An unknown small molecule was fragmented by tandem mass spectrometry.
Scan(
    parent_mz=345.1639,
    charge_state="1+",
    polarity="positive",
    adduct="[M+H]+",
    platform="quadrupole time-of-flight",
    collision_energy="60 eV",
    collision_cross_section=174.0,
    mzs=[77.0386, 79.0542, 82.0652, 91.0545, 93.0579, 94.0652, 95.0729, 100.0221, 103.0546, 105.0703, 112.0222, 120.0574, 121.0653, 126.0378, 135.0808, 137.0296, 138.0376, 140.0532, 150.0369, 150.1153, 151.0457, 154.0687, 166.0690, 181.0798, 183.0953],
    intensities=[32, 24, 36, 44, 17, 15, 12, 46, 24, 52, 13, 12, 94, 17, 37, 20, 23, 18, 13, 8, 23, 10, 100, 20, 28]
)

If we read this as [M+H]+, the neutral should be 345.1639 - 1.0073 = 344.1566 Da.
Mass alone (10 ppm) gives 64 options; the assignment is C19H24N2O2S, error +2.3 ppm, RDBE 9.
Candidate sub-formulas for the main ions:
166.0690 C9H12NS+, loss of C10H13NO2
121.0653 C8H9O+, loss of C11H16N2OS
105.0703 C8H9+, loss of C11H16N2O2S
100.0221 C4H6NS+, loss of C15H19NO2
91.0545 C7H7+, loss of C12H18N2O2S; benzyl/tropylium
Annotation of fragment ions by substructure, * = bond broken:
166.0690 *CCC(CC*)c1nc(C)cs1
121.0653 *Cc1cccc(OC)c1
105.0703 *CCc1cccc(*)c1
100.0221 *c1nc(C)cs1
The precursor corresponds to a C19H24N2O2S species with structure Cc1csc(C2CCN(C(=O)CCc3cccc(OC)c3)CC2)n1.
